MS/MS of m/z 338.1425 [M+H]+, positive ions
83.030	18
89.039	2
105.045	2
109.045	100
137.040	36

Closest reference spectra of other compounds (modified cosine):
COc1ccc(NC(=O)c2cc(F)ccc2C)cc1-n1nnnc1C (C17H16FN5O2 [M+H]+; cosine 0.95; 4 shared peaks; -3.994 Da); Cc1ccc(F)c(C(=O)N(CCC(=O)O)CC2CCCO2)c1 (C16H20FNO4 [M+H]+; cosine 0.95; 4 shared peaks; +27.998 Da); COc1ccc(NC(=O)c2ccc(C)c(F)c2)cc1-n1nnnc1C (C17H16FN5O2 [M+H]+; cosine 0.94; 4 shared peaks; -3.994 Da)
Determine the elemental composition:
C18H16FN5O
Product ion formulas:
137.040 C8H6FO+; 109.045 C7H6F+
Elucidated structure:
Cc1cc(C(=O)N2CCn3c(nnc3-c3cccnc3)C2)ccc1F
Instrument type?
Bruker timsTOF Pro 2
Energy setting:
60 eV
